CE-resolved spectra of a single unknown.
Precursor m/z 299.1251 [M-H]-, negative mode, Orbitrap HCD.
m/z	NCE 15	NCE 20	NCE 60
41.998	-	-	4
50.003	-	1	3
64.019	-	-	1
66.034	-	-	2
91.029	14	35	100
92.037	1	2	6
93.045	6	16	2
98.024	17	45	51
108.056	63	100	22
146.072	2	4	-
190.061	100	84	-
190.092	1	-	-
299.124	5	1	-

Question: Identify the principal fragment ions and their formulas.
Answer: 108.056 C5H6N3-, 93.045 C5H5N2-
Question: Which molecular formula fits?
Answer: C14H16N6O2
Question: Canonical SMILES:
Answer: O=C(CCC(=O)NN=Cc1ccc[nH]1)NN=Cc1ccc[nH]1
Question: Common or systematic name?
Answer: N'1,N'4-bis(1H-pyrrol-2-ylmethylene)succinohydrazide
